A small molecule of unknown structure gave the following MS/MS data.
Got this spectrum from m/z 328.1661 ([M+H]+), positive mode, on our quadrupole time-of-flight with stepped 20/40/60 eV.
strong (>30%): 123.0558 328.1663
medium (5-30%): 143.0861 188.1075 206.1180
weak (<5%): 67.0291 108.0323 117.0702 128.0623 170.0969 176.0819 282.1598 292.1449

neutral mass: 327.1583
precursor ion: C18H22N3O3+
fragments: 206.1180 C12H16NO2+, 188.1075 C12H14NO+, 143.0861 C11H11+, 123.0558 C6H7N2O+, 117.0702 C9H9+
formula: C18H21N3O3
rdbe: 10
groups: carboxylic acid; amide; benzene ring; piperidine; pyrazole
smiles: C1(c2ccccc2C(=O)O)CCN(C(=O)c2cc(CC)[nH]n2)CC1
name: 2-[1-(5-ethyl-1H-pyrazole-3-carbonyl)piperidin-4-yl]benzoic acid
